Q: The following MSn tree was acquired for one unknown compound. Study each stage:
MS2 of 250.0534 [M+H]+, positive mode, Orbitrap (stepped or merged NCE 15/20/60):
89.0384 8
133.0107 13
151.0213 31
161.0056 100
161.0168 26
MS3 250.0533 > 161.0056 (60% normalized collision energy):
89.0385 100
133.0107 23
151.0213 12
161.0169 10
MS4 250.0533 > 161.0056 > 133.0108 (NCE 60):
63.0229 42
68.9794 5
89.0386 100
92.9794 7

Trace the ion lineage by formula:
C12H12NO3S+ -(C3H7NO2)-> C9H5OS+ -(CO)-> C8H5S+
- Assigned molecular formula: C12H11NO3S
- Best-matching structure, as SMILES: CC(NC(=O)c1ccc2sccc2c1)C(=O)O
